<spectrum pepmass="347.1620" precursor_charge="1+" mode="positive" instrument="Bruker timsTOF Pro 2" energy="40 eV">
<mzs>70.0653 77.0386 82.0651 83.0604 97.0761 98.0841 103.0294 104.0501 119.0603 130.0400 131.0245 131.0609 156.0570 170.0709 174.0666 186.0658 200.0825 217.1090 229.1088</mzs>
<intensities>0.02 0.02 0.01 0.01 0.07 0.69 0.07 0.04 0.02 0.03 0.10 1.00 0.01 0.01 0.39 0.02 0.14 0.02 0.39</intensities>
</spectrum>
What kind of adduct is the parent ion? [M+H]+. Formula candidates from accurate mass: C13H23ClF4N4 (0.0 ppm), C19H18N6O (+1.5 ppm), C14H28ClFO6 (-3.2 ppm), C9H24FN6O5P (+5.0 ppm), C11H25ClF2N6S (+8.4 ppm); 65 CHNOPSFCl formulas within 10 ppm. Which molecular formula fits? C19H18N6O. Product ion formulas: 174.0666 C9H8N3O+; 131.0609 C8H7N2+; 98.0841 C5H10N2+. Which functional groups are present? amide, tertiary amine, nitrile, benzene ring, pyridine, piperazine, imidazole. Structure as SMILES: N#Cc1ccc(C(=O)N2CCN(Cc3nc4ccccc4[nH]3)CC2)nc1.
